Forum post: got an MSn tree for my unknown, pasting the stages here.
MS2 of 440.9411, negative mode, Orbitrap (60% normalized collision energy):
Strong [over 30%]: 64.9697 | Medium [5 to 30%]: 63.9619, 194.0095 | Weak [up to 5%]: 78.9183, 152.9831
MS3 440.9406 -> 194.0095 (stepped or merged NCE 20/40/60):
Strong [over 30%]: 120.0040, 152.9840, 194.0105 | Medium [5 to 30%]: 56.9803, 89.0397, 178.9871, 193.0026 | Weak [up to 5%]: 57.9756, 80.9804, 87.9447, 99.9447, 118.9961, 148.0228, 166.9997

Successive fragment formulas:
C16H14BrN2O2S3- -(C7H6BrNO2S)-> C9H8NS2-
1. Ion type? [M-H]-
2. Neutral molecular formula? C16H15BrN2O2S3
3. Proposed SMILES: Cc1nc(-c2cc(S(=O)(=O)NCc3ccc(Br)cc3)c(C)s2)cs1
